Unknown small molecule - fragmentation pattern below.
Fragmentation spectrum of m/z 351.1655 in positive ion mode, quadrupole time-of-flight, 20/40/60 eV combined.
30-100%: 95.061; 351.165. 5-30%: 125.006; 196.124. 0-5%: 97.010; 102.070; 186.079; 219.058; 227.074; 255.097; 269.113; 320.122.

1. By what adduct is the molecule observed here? [M+H]+
2. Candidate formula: C17H23FN4OS
3. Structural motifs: amide, tertiary amine, pyrrolidine, thiophene, pyrazole
4. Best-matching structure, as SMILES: Cc1cscc1C(=O)N(C)CC1CC(F)CN1Cc1ccnn1C
